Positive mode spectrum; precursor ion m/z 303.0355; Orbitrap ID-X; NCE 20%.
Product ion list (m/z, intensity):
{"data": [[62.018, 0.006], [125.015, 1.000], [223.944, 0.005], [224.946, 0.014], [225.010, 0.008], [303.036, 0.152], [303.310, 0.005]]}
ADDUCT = [M+H]+
CANDIDATE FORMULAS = C15H11ClN2OS (+0.5 ppm), C13H4F6N2 (+1.2 ppm), C12H12ClFN2O2S (-3.2 ppm); 34 CHNOPSFCl formulas within 5 ppm
FORMULA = C15H11ClN2OS
FRAGMENTS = 125.015 C7H6Cl+
DIAGNOSTIC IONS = 125.015 = chlorobenzyl
GROUPS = thioether; benzene ring; pyrimidine; aryl chloride
SMILES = O=c1nc(SCc2cccc(Cl)c2)[nH]c2ccccc12
